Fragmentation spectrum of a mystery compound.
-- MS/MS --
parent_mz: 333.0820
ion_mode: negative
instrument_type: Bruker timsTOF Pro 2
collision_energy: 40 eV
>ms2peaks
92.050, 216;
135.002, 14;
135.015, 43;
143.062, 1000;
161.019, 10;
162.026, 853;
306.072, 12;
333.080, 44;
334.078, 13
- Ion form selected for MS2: [M-H]-
- Which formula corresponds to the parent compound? C18H14N4OS
- Top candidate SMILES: N#Cc1c(NC(=O)c2ccn(-c3ccccc3)n2)sc2c1CCC2
